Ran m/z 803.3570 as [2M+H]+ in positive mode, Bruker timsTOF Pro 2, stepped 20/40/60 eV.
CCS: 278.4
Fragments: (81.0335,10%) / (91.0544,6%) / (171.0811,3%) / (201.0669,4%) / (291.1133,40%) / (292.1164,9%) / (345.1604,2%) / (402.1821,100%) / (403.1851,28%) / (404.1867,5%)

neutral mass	401.1739
precursor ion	C48H47N6O6+
formula	C24H23N3O3
smiles	COc1ccc(-c2nn(Cc3ccccc3)cc2C(=O)N(C)Cc2ccco2)cc1
